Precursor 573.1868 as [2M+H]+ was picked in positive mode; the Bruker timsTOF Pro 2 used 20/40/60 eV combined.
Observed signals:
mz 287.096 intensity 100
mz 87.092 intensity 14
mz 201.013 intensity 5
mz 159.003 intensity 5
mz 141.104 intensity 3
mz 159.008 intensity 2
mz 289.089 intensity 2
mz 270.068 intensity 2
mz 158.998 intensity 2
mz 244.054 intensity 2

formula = C13H16ClFN2O2
precursor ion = C26H33Cl2F2N4O4+
smiles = O=C(CCOc1ccc(F)cc1Cl)N1CCNCC1
